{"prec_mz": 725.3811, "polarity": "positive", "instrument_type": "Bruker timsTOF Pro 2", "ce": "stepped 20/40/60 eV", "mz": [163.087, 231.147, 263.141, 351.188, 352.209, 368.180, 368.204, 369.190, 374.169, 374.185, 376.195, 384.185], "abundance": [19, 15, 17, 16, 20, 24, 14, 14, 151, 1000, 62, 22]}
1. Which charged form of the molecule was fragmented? [2M+Na]+
2. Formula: C21H25N3O2
3. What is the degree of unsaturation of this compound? 11
4. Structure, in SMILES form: c1cc(C(=O)NC(C)C)c2c(c1)N(CC(=O)Nc1ccccc1)CCC2
5. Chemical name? 1-[(phenylcarbamoyl)methyl]-N-(propan-2-yl)-1,2,3,4-tetrahydroquinoline-5-carboxamide
